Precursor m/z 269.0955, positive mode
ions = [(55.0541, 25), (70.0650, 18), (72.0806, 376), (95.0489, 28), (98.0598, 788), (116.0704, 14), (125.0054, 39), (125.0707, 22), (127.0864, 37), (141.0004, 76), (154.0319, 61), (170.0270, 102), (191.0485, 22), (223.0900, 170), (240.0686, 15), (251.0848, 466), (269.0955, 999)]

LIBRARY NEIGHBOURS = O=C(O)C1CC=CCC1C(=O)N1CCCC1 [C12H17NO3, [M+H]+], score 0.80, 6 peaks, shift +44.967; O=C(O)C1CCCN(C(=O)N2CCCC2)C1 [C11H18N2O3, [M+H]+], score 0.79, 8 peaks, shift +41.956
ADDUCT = [M+H]+
NEUTRAL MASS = 268.0882
FORMULA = C12H16N2O3S
PRECURSOR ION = C12H17N2O3S+
FRAGMENTS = 251.0848 C12H15N2O2S+; 223.0900 C11H15N2OS+; 170.0270 C7H8NO2S+; 154.0319 C7H8NOS+; 141.0004 C6H5O2S+; 125.0054 C6H5OS+; 98.0598 C5H8NO+; 72.0806 C4H10N+
NEUTRAL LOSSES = H2O (water) to 251.0848
SMILES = O=C(CNS(=O)(=O)c1ccccc1)N1CCCC1
INSTRUMENT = Orbitrap ID-X
COLLISION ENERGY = NCE 20%
